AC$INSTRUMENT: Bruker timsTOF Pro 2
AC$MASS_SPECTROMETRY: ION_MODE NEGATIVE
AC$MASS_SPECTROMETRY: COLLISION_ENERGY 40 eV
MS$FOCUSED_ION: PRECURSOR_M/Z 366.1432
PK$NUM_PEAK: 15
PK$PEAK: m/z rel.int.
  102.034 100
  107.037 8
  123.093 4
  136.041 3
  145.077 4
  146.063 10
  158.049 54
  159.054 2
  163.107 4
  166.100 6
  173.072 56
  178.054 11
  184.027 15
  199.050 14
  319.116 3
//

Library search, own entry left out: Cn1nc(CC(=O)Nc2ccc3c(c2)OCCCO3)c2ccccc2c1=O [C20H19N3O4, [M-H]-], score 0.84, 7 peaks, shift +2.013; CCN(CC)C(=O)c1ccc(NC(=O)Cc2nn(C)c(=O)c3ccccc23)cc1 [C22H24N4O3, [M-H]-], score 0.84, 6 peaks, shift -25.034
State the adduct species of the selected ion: [M-H]-
Formula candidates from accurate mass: C13H23F6N3S (-3.3 ppm), C20H21N3O4 (-7.4 ppm), C12H23ClFN7O3 (-8.2 ppm); 72 CHNOPSFCl formulas within 10 ppm
Q: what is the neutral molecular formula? C20H21N3O4
Assign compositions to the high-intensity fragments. 199.050 C11H7N2O2-, 184.027 C10H4N2O2-, 173.072 C10H9N2O-, 158.049 C9H6N2O-, 102.034 C7H4N-
Which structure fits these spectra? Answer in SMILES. COc1cc(C)c(NC(=O)Cc2nn(C)c(=O)c3ccccc23)cc1OC
